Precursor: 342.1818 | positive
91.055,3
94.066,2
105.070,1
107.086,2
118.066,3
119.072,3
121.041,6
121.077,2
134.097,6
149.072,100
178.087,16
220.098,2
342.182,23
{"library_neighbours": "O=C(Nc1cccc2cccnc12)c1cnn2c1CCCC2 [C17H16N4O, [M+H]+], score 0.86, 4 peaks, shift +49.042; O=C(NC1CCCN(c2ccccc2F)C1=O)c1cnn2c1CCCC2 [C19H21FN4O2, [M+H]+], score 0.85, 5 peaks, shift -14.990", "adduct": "[M+H]+", "candidate_formulas": "C19H23N3O3 (+1.7 ppm), C13H24N7O2P (+4.7 ppm), C17H20FN7 (-5.6 ppm), C12H28N3O6P (+8.7 ppm), C16H24F5NO (-9.6 ppm); 40 CHNOPSFCl formulas within 10 ppm", "formula": "C19H23N3O3", "precursor_ion": "C19H24N3O3+", "fragments": "178.087 C10H12NO2+; 149.072 C8H9N2O+; 134.097 C9H12N+", "groups": "ester, amide, methoxy, benzene ring, pyrazole", "smiles": "COC(=O)CCN(C(=O)c1cnn2c1CCCC2)c1ccccc1C", "instrument": "Bruker timsTOF Pro 2", "collision_energy": "stepped 20/40/60 eV", "ccs": "181.2"}
